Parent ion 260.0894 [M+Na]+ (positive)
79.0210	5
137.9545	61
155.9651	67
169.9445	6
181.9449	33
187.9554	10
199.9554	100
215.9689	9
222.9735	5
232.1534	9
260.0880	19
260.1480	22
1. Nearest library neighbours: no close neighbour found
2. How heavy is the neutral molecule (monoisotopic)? 237.1001
3. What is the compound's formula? C12H15NO4
4. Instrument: Orbitrap ID-X
5. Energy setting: NCE 20
